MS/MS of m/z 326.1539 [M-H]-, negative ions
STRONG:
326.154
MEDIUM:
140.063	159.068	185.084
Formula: C16H18FN7
Smiles: c12[nH]ccc1ncnc2N1CCN(c2ncnc(CC)c2F)CC1
Instrument: Orbitrap ID-X
Collision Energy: 20% (normalized)
